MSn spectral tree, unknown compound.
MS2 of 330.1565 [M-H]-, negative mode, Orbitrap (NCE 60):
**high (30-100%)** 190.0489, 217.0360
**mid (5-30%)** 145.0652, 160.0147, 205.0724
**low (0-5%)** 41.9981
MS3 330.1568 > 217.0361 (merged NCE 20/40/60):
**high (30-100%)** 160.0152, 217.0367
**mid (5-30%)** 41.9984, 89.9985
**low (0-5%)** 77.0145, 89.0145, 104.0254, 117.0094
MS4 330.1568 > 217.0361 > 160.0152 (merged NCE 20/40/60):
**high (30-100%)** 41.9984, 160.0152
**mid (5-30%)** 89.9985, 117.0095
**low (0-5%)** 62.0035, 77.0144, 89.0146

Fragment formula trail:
C16H20N5O3- -(C7H15N)-> C9H5N4O3- -(C2H3NO)-> C7H2N3O2-
Question: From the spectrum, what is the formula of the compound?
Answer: C16H21N5O3
Question: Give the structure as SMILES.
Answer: Cn1c(=O)c2cc(NC(=O)CCC3CCNC3)cnc2n(C)c1=O
